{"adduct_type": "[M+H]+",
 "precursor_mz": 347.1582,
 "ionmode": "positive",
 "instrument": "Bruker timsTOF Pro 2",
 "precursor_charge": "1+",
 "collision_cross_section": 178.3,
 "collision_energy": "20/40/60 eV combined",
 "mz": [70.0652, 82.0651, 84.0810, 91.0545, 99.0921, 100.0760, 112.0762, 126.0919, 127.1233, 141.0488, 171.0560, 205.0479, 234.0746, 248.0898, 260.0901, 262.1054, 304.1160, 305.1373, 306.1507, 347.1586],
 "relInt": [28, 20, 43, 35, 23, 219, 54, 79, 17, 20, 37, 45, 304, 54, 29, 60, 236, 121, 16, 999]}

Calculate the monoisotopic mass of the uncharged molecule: 346.1504. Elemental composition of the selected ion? C16H22F3N2O3+. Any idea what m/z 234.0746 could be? C10H11F3NO2+. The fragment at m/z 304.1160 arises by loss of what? C2H5N. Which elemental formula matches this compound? C16H21F3N2O3. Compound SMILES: CC(=O)N1CCCN(CCOc2ccc(OC(F)(F)F)cc2)CC1.
